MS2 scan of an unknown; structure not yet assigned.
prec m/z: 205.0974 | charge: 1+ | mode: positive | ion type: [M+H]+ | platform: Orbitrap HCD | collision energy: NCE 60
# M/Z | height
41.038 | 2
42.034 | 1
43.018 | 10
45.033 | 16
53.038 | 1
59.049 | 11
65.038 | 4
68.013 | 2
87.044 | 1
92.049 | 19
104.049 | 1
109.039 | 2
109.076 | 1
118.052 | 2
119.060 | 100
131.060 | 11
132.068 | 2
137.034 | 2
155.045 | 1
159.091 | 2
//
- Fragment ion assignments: 119.060 C7H7N2+; 59.049 C3H7O+; 45.033 C2H5O+
- Which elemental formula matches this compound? C11H12N2O2
- Annotated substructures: carboxylic acid; benzene ring; imidazole
- Structure, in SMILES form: CC(Cn1cnc2ccccc21)C(=O)O
